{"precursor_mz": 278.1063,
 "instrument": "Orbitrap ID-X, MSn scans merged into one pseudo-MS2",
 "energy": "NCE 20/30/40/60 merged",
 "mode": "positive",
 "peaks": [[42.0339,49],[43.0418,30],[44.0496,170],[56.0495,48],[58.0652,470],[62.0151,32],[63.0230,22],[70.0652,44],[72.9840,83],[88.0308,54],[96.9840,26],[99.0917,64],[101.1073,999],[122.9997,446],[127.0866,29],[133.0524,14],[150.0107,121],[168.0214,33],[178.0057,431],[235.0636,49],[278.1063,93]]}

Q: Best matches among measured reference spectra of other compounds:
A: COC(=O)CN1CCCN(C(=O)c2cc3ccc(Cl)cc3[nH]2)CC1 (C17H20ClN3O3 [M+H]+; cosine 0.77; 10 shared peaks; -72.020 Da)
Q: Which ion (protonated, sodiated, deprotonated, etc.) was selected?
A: [M+H]+
Q: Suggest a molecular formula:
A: C14H16ClN3O
Q: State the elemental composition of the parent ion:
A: C14H17ClN3O+
Q: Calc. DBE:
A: 8
Q: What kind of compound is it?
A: Organoheterocyclic compounds > Indoles and derivatives > Indolecarboxylic acids and derivatives
Q: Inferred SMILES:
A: CN1CCN(C(=O)c2cc3cc(Cl)ccc3[nH]2)CC1
